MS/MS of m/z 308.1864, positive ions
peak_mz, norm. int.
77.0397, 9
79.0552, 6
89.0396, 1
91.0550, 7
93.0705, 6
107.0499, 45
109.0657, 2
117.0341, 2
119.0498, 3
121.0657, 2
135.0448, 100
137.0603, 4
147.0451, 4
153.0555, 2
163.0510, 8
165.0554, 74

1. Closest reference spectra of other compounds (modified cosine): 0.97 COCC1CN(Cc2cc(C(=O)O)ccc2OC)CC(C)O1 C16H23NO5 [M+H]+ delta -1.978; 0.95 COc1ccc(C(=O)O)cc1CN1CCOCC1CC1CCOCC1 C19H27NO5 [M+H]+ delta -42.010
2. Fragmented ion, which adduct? [M+H]+
3. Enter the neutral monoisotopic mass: 307.1784
4. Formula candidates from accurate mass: C14H26FNO5 (-1.2 ppm), C17H25NO4 (+2.5 ppm), C17H26ClN3 (-7.8 ppm); 15 CHNOPSFCl formulas within 10 ppm
5. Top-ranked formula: C17H25NO4
6. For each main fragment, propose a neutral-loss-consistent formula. 165.0554 C9H9O3+; 135.0448 C8H7O2+; 107.0499 C7H7O+; 91.0550 C7H7+; 77.0397 C6H5+
7. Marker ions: 135.0448 = methylenedioxybenzyl or methoxybenzoyl; 91.0550 = benzyl/tropylium; 77.0397 = phenyl
8. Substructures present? carboxylic acid; methoxy; tertiary amine; benzene ring
9. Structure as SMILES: COc1ccc(C(=O)O)cc1CN1CCCOC(C(C)C)C1
10. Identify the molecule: 4-methoxy-3-{[2-(propan-2-yl)-1,4-oxazepan-4-yl]methyl}benzoic acid
11. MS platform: Bruker timsTOF Pro 2
12. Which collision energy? 40 eV
13. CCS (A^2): 173.1
